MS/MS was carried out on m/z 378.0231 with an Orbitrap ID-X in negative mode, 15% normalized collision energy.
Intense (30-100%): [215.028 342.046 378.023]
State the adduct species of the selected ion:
[M+Cl]-
Identify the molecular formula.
C17H14ClN3OS
What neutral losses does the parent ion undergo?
ClH (hydrogen chloride) to 342.046
Inferred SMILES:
O=C(NCc1ccnc(-c2cccs2)c1)Nc1ccccc1Cl
